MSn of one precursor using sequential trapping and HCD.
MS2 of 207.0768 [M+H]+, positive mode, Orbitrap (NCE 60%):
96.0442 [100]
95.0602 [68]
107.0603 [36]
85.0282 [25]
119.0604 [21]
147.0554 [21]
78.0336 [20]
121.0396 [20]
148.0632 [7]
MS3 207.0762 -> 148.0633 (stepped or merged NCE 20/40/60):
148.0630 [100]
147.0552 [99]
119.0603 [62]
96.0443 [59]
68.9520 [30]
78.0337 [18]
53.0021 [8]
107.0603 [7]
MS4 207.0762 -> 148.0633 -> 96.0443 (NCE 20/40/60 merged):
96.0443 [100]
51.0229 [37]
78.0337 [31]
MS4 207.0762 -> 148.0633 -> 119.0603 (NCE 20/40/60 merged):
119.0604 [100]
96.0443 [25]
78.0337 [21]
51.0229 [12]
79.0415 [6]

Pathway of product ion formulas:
C10H11N2O3+ -(C2H3O2)-> C8H8N2O+ -(C3H2N)-> C5H6NO+
C10H11N2O3+ -(C2H3O2)-> C8H8N2O+ -(CHO)-> C7H7N2+
Q: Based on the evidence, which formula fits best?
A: C10H10N2O3
Q: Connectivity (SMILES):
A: CC1(C(=O)O)CC(=O)N=C2C=CC=CN21
